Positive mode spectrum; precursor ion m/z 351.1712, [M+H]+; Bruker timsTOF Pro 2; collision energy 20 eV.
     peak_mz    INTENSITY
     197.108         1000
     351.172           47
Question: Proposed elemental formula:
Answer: C21H22N2O3
Question: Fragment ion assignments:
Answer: 197.108 C13H13N2+
Question: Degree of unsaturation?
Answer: 12
Question: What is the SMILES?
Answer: c1cccc(-n2nc(COc3ccccc3OCCO)c3c2CCC3)c1
